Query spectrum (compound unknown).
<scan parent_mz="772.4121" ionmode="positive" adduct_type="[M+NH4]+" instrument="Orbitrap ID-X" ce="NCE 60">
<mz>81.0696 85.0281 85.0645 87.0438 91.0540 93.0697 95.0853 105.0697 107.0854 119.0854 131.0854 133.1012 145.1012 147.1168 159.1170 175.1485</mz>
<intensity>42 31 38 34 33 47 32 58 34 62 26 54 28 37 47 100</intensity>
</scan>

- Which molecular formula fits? C38H58O15
- Resolved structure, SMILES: COC1C(O)C(C)OC(OC2C(CO)OC(OC3CC4CCC5C(CCC6(C)C(C7=CC(=O)OC7)CCC56O)C4(C)C(OC(C)=O)C3)C(O)C2O)C1O
